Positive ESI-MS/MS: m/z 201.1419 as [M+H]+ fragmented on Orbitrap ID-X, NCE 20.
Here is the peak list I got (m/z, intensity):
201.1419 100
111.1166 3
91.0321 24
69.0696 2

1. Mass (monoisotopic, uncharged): 200.1347
2. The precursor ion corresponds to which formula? C10H21N2S+
3. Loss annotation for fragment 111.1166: C2H6N2S
4. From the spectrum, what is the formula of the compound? C10H20N2S
5. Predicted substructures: thioether
6. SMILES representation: CSC1=NC(C)(C)CCC(C)(C)N1
